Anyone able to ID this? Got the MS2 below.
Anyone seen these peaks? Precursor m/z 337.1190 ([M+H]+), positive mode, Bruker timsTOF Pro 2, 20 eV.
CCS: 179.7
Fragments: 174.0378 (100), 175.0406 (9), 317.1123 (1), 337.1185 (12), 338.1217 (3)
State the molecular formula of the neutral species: C17H18F2N2OS. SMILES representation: O=C(NC(c1ccccc1)c1nccs1)C1CCC(F)(F)CC1. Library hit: 4,4-difluoro-N-[phenyl(1,3-thiazol-2-yl)methyl]cyclohexane-1-carboxamide.
